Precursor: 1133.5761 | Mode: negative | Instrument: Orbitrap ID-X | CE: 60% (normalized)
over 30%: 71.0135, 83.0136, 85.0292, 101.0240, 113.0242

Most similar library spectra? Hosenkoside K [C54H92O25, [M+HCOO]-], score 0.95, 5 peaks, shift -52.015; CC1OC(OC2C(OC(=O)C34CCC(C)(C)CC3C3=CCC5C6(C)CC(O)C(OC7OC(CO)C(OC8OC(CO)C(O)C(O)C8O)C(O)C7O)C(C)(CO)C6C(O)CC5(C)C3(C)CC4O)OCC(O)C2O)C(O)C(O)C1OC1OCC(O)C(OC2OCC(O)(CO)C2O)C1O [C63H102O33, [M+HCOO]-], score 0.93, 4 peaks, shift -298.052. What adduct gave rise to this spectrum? [M+HCOO]-. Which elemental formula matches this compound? C54H88O22. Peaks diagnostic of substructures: 113.0242 = hexuronic-acid or hexose ring fragment. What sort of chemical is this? Lipids and lipid-like molecules > Prenol lipids > Terpene glycosides. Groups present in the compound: alcohol; glycoside. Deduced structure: O(C1OC(CO)C(OC2OC(C)C(O)C(O)C2O)C(O)C1O)C1C(O)C(CO)OC(OC2CCC3(C)C(CCC4(C)C3C=CC35OCC6(CCC(C)(C)CC63)C(O)CC45C)C2(C)CO)C1OC1OC(C)C(O)C(O)C1O.
